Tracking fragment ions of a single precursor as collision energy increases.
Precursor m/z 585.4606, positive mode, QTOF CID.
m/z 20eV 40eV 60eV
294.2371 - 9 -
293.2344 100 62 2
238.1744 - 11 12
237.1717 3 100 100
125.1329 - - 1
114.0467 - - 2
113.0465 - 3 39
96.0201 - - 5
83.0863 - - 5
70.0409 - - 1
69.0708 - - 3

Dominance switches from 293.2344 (C16H29N4O+) to 237.1717 (C12H21N4O+) across the collision energy range.
1. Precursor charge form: [2M+H]+
2. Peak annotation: 293.2344 C16H29N4O+; 237.1717 C12H21N4O+; 113.0465 C3H5N4O+
3. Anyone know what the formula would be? C16H28N4O
4. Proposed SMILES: CC1(CNC(=O)c2ncn(C(C)(C)C)n2)CCCCCC1
5. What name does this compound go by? 1-tert-butyl-N-[(1-methylcycloheptyl)methyl]-1H-1,2,4-triazole-3-carboxamide
